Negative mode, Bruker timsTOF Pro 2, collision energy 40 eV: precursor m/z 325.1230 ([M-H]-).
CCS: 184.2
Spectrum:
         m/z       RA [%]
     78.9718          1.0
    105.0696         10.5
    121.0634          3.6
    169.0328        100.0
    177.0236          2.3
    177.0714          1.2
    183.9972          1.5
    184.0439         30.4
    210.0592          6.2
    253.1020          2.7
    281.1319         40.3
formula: C15H22N2O4S
smiles: Cc1ccc(C)c(S(=O)(=O)N2CCN(C(C)C(=O)O)CC2)c1
